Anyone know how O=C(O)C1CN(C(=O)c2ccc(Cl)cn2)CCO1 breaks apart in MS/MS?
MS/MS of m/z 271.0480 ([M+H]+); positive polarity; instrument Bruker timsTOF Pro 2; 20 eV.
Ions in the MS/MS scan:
Weak, below 5%: [158.001]
Medium, 5-30%: [111.995, 86.061]
Strong, above 30% of base peak: [271.048, 225.043, 139.990]
